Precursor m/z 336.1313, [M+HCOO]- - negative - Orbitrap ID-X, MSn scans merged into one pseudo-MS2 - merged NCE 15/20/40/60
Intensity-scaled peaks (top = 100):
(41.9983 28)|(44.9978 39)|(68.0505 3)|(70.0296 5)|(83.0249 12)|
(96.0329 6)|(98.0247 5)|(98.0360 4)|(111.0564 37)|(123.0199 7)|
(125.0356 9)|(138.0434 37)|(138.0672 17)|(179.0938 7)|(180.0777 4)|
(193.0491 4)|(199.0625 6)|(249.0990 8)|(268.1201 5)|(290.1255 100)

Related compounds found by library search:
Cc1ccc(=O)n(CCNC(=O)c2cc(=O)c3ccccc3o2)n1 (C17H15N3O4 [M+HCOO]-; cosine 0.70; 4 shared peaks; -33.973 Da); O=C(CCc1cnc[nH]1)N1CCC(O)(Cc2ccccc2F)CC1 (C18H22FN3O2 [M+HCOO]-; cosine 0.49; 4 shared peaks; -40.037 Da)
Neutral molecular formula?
C13H17N5O3
Fragment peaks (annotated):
290.1255 C13H16N5O3-; 138.0434 C6H6N2O2-; 111.0564 C5H7N2O-
Groups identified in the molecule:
amide
Proposed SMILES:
Cc1noc(C)c1NC(=O)Cn1nc2n(c1=O)CCCC2
